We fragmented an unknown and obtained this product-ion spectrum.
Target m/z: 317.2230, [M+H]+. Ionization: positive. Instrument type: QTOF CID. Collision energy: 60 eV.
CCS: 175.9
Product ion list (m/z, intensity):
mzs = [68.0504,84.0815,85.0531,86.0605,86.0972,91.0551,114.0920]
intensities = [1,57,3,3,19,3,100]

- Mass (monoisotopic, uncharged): 316.2151
- What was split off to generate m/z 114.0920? C13H17NO
- Characteristic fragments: 91.0551 = benzyl/tropylium
- what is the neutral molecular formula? C19H28N2O2
- double_bond_equivalents: 7
- Functional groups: amide, tertiary amine, benzene ring, morpholine
- SMILES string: C(NC(=O)C1COCCN1CC)C1(Cc2ccccc2)CCC1
